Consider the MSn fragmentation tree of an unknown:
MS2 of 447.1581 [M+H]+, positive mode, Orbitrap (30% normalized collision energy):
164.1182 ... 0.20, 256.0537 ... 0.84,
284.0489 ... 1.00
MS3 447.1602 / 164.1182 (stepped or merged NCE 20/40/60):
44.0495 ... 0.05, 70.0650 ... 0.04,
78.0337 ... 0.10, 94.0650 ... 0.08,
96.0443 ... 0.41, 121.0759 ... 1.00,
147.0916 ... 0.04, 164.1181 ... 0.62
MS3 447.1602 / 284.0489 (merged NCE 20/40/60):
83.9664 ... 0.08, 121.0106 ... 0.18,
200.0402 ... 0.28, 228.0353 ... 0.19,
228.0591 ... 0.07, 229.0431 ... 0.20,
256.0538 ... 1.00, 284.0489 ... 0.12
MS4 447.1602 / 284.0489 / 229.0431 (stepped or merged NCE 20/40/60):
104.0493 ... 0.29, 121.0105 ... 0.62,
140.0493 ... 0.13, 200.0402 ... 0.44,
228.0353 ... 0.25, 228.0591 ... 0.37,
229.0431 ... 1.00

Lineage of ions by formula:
C23H23N6O2S+, minus C14H9N3O2S gives C9H14N3+
C23H23N6O2S+, minus C9H13N3 gives C14H10N3O2S+, minus C2HNO gives C12H9N2OS+
formula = C23H22N6O2S
smiles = Cc1nn(CC(=O)N2CCN(c3ccccn3)CC2)c(=O)c2nc(-c3ccccc3)sc12
name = 7-METHYL-5-{2-OXO-2-[4-(PYRIDIN-2-YL)PIPERAZIN-1-YL]ETHYL}-2-PHENYL-4H,5H-[1,3]THIAZOLO[4,5-D]PYRIDAZIN-4-ONE
